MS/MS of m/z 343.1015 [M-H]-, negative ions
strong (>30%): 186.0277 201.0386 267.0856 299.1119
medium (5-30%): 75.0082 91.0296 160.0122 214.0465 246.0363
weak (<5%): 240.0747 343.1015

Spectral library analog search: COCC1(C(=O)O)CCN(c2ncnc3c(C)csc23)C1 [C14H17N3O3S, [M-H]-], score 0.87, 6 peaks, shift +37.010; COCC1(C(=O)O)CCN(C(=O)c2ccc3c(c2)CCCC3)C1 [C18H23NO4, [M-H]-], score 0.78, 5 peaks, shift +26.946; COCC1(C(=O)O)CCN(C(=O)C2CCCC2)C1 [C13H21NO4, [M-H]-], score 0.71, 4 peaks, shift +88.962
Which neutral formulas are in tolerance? C14H15F3N4O3 (-2.5 ppm), C14H27Cl2O3P (+3.7 ppm), C16H19ClF2N2O2 (-4.5 ppm); 40 CHNOPSFCl formulas within 5 ppm
Empirical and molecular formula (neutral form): C14H15F3N4O3
Write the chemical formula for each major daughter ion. 299.1119 C13H14F3N4O-, 267.0856 C12H10F3N4-, 186.0277 C7H3F3N3-
Translate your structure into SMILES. c1cn2nc(C(F)(F)F)cc2c(N2CCC(COC)(C(=O)O)C2)n1
MS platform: Orbitrap ID-X
Collision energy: NCE 30%
